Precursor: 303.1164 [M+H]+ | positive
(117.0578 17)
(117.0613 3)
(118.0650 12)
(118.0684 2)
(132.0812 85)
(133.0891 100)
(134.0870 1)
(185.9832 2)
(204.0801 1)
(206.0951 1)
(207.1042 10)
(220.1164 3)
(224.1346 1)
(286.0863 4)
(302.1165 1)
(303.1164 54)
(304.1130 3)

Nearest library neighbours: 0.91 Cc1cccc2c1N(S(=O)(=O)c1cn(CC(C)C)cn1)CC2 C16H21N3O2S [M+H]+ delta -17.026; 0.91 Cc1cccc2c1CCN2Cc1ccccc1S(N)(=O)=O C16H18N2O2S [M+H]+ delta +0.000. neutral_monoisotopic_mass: 302.1089. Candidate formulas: C16H18N2O2S (+0.7 ppm), C11H21F3N2S2 (-2.3 ppm), C11H13F3N6O (-3.9 ppm), C13H16F2N2O4 (+4.3 ppm), C10H21Cl2FN4O (+4.9 ppm); 49 CHNOPSFCl formulas within 10 ppm. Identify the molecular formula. C16H18N2O2S. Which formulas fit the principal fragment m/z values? 133.0891 C9H11N+; 132.0812 C9H10N+; 117.0578 C8H7N+. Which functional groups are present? aniline nitrogen; sulfonamide; benzene ring. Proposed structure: Cc1ccc2c(c1)N(Cc1ccccc1S(N)(=O)=O)CC2. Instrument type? Bruker timsTOF Pro 2. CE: 20/40/60 eV combined. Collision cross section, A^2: 164.9.
